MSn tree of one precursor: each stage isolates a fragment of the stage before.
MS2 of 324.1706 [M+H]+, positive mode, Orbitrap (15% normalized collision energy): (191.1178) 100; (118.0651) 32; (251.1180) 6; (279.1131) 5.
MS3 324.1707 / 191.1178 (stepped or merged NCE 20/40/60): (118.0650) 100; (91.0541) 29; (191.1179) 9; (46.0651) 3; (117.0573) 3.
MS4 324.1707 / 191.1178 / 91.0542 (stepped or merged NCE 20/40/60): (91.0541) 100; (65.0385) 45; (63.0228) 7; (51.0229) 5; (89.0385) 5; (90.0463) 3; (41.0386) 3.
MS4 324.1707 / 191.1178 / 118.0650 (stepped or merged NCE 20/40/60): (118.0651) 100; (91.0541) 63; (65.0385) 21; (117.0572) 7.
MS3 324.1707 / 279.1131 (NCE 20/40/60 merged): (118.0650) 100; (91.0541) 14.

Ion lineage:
C19H22N3O2+, minus C8H7NO gives C11H15N2O+, minus C4H8N2O gives C7H7+
C19H22N3O2+, minus C8H7NO gives C11H15N2O+, minus C3H7NO gives C8H8N+
C19H22N3O2+, minus C2H7N gives C17H15N2O2+
formula: C19H21N3O2
smiles: c1(CNC(=O)N2c3ccccc3CC2C(=O)NCC)ccccc1
